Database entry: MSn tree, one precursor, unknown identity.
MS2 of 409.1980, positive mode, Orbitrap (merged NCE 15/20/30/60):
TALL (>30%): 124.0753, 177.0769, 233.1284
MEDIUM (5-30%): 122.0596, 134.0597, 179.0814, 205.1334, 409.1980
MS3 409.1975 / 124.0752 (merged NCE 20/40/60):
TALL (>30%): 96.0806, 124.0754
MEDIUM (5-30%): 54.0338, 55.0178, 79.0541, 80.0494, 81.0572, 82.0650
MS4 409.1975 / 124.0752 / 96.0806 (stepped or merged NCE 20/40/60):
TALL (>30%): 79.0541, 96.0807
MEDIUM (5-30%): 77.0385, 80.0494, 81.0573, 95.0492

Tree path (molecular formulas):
C21H25N6O3+, minus C14H15N5O2 gives C7H10NO+, minus CO gives C6H10N+
Ion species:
[M+H]+
Molecular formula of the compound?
C21H24N6O3
In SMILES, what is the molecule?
Cn1cc(-c2cnc(OC3CCN(C(=O)c4noc5c4CCCC5)CC3)nc2)cn1
